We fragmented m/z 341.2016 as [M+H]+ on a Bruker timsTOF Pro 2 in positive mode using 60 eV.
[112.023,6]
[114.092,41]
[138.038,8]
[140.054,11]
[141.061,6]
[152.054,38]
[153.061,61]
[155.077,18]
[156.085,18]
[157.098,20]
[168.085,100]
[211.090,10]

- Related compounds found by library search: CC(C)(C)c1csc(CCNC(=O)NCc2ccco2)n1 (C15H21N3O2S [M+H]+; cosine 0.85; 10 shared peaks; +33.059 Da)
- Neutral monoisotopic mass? 340.1933
- State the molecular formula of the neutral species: C16H28N4O2S
- Annotation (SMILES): CC(C)(C)c1csc(CCNC(=O)NCCN2CCOCC2)n1
